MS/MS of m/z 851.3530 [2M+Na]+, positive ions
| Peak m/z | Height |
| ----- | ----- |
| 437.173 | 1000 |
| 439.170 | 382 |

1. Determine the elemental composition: C22H27ClN4O2
2. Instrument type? Bruker timsTOF Pro 2
3. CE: 40 eV
4. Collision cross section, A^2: 275.4
